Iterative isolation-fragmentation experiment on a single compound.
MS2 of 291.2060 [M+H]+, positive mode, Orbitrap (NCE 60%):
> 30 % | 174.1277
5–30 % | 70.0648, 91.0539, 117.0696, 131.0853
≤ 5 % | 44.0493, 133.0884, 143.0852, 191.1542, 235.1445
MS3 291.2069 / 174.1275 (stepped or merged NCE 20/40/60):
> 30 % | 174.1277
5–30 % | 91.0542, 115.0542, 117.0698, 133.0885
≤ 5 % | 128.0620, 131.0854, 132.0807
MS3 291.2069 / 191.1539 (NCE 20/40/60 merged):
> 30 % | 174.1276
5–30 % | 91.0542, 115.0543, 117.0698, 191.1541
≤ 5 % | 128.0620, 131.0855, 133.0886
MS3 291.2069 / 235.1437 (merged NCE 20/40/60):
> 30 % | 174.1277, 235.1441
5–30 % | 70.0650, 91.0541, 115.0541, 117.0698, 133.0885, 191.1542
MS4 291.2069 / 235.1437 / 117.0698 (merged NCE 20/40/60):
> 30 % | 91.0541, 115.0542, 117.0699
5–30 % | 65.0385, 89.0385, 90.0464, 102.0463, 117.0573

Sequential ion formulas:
C17H27N2O2+, minus C5H11NO2 gives C12H16N+
C17H27N2O2+, minus C5H8O2 gives C12H19N2+
C17H27N2O2+, minus C4H8 gives C13H19N2O2+, minus C4H10N2O2 gives C9H9+
Best-fit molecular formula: C17H26N2O2. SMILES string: CN1CC(NC(=O)OC(C)(C)C)CC(c2ccccc2)C1.
